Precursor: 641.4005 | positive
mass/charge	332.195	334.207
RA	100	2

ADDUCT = [2M+Na]+
FORMULA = C16H27N3O3
FRAGMENTS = 332.195 C16H27N3NaO3+
INSTRUMENT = Bruker timsTOF Pro 2
COLLISION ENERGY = 20 eV
CCS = 252.1
